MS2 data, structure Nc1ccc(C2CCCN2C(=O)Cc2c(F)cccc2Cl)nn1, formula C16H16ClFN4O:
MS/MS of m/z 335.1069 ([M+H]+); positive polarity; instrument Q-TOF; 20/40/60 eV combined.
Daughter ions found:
335.1076	98
165.1140	32
148.0877	100
146.0720	11
143.0065	16
136.0888	10
133.0642	43
131.0609	9
121.0763	5
106.0529	3
105.0454	2
96.0565	11
94.0662	2
